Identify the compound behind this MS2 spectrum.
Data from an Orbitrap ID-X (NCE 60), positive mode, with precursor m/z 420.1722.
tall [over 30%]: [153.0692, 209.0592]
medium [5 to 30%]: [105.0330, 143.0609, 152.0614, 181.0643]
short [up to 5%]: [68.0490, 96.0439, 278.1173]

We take [M+H]+, so the intact neutral weighs 420.1722 - 1.0073 = 419.1649 Da.
Mass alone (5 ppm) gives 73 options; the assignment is C24H22FN3O3, error +1.0 ppm, RDBE 15.
Given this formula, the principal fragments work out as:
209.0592 C14H9O2+, loss of C10H14FN3O
181.0643 C13H9O+, loss of C11H14FN3O2
153.0692 C12H9+, loss of C12H14FN3O3
152.0614 C7H7FN3+, loss of C17H16O3
143.0609 C9H7N2+, loss of C15H16FNO3
Candidate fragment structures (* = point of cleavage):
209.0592 *C(=O)c1ccccc1C(=O)c1ccccc1
181.0643 *c1ccccc1C(=O)c1ccccc1
What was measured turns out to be CCc1ncnc(OC2CCN(C(=O)c3ccccc3C(=O)c3ccccc3)C2)c1F, i.e. C24H22FN3O3.
